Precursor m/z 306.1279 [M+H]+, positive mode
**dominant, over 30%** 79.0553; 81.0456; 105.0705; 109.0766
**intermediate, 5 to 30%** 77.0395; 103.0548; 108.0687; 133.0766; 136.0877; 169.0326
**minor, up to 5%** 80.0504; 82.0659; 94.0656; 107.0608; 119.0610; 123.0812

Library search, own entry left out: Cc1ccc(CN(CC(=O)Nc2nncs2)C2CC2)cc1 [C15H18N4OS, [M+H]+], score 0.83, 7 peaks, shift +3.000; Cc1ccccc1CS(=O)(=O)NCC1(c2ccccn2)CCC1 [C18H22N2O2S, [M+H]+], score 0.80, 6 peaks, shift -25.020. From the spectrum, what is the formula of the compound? C15H19N3O2S. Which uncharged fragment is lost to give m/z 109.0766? C9H11NO2S. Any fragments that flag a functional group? 77.0395 = phenyl. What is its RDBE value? 8. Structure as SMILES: c1[nH]nc2c1CN(S(=O)(=O)c1ccc(CC)cc1)CC2C. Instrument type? Bruker timsTOF Pro 2. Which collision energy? 40 eV. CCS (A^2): 178.9.
